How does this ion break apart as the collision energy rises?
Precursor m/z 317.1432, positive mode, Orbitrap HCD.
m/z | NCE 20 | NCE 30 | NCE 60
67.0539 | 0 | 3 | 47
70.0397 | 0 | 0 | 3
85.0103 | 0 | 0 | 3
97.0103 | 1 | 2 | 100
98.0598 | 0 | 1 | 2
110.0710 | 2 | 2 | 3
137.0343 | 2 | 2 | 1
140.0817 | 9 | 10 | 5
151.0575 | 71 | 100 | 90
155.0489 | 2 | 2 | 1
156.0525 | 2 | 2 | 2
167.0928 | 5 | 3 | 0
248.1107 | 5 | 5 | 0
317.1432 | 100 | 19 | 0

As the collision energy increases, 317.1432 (C16H21N4OS+) gives way to 97.0103 (C5H5S+) as the dominant ion.
{"adduct": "[M+H]+", "fragments": "151.0575 C9H11S+, 97.0103 C5H5S+, 67.0539 C5H7+", "formula": "C16H20N4OS", "smiles": "O=C(N1CC(Cn2cncn2)C1)C1(c2cccs2)CCCC1"}
